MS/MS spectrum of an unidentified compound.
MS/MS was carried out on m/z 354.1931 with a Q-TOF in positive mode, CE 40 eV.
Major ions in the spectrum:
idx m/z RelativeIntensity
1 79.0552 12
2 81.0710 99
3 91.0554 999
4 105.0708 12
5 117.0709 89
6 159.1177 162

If [M+H]+ is correct, the neutral compound is 354.1931 - 1.0073 = 353.1858 Da.
Formula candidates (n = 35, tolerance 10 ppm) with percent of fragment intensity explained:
C19H23N5O2 +1.8 ppm, 100%
C14H24ClN9 +4.3 ppm, 100%
C18H27NO6 +5.6 ppm, 100%
C14H21F2N9 -8.4 ppm, 100%
C24H23N3 -9.6 ppm, 100%
The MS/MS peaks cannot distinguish C19H23N5O2 from C24H23N3. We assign C19H23N5O2 (+1.8 ppm error, RDBE 11).
Can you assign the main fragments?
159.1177 C12H15+, loss of C7H9N5O2
117.0709 C9H9+, loss of C10H15N5O2
91.0554 C7H7+, loss of C12H17N5O2; benzyl/tropylium
81.0710 C6H9+, loss of C13H15N5O2
Observed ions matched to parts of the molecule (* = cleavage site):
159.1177 *C1CCC(c2ccccc2)CC1
91.0554 *C(*)c1ccccc1
81.0710 *C1CCC(*)CC1
Formula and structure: C19H23N5O2; NC(=O)c1cn(C2CN(C(=O)C3CCC(c4ccccc4)CC3)C2)nn1
